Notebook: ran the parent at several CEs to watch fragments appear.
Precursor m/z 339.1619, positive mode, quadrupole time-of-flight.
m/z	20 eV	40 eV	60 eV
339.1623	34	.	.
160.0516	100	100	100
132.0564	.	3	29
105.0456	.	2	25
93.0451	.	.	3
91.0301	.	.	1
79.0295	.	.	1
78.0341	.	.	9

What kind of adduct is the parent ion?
[M+H]+
Give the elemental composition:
C19H19FN4O
Elucidated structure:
Cc1ccn2ncc(C(=O)N3CCCC3Cc3cccc(F)c3)c2n1
